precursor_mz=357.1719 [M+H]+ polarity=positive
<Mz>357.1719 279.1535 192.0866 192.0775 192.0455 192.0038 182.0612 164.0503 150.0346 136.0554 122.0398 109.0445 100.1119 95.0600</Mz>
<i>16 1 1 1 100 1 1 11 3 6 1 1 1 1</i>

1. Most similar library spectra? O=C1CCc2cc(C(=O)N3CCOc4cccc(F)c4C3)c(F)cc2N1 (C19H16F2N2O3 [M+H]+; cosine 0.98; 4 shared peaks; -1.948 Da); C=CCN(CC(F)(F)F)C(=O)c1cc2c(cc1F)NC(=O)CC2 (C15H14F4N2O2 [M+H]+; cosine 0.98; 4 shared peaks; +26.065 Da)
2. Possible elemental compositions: C19H21FN4O2 (-0.6 ppm), C11H25FN6O4S (+1.2 ppm), C18H28O5S (-3.1 ppm); 31 CHNOPSFCl formulas within 5 ppm
3. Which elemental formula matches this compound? C19H21FN4O2
4. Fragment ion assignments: 192.0455 C10H7FNO2+; 164.0503 C9H7FNO+; 136.0554 C8H7FN+
5. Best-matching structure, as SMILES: Cn1nccc1C1CCCN(C(=O)c2cc3c(cc2F)NC(=O)CC3)C1
6. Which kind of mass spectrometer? Orbitrap ID-X
7. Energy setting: stepped or merged NCE 20/30/60
